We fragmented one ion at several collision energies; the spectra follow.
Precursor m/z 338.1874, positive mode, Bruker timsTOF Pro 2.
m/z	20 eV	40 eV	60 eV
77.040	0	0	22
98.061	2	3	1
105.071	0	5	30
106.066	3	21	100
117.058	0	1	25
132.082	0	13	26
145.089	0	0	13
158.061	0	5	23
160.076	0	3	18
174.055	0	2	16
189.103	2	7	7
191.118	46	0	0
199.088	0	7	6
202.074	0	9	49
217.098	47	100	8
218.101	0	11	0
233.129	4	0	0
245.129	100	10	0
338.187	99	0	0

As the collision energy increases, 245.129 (C14H17N2O2+) gives way to 106.066 (C7H8N+) as the dominant ion.
Ionized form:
[M+H]+
Identify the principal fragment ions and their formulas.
245.129 C14H17N2O2+; 217.098 C12H13N2O2+; 202.074 C11H10N2O2+; 191.118 C11H15N2O+; 174.055 C10H8NO2+; 160.076 C10H10NO+; 158.061 C10H8NO+; 145.089 C10H11N+
Determine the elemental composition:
C20H23N3O2
Q: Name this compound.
1-(2,6-dimethylphenyl)-3-methyl-3-(2-oxo-1-phenylpyrrolidin-3-yl)urea
Molecular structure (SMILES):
Cc1cccc(C)c1NC(=O)N(C)C1CCN(c2ccccc2)C1=O
